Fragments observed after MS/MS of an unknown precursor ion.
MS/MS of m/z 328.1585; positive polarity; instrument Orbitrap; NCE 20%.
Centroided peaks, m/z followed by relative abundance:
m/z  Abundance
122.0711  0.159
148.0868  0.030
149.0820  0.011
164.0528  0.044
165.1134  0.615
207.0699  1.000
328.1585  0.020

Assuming [M+H]+, subtracting the adduct gives 328.1585 - 1.0073 = 327.1512 Da for the neutral.
Against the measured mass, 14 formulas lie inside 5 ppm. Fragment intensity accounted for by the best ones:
C16H23ClFN3O -0.4 ppm, 64%
C17H21N5S -1.7 ppm, 100%
C11H20F3N5O3 -1.8 ppm, 54%
C18H27Cl2N -2.5 ppm, 54%
The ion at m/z 165.1134 discriminates the candidates: C17H21N5S gives C8H13N4+, while C16H23ClFN3O offers no subformula.
Top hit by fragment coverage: C17H21N5S [-1.7 ppm, RDBE 10]
Product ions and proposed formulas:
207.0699 C9H11N4S+, loss of C8H11N
165.1134 C8H13N4+, loss of C9H9NS
164.0528 C9H10NS+, loss of C8H12N4
148.0868 C8H10N3+, loss of C9H12N2S
122.0711 C6H8N3+, loss of C11H14N2S
These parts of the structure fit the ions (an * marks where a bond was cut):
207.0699 *C(=S)N1CCN(c2ncccn2)CC1
165.1134 *N1CCN(c2ncccn2)CC1
164.0528 *C(=S)Nc1cc(C)cc(C)c1
148.0868 *CCN(CC*)c1ncccn1
Solution: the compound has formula C17H21N5S and SMILES Cc1cc(C)cc(NC(=S)N2CCN(c3ncccn3)CC2)c1.
